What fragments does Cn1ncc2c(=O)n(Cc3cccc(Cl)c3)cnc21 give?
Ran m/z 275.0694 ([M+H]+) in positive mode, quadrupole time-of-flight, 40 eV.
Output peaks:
# m/z | Relative | label
169.078 | 22 | 
125.016 | 1000 | C7H6Cl+
108.056 | 105 | 
99.000 | 33 | 
89.039 | 74 | C7H5+
83.085 | 21 | 
81.045 | 36 | 
Collision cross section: 165.0
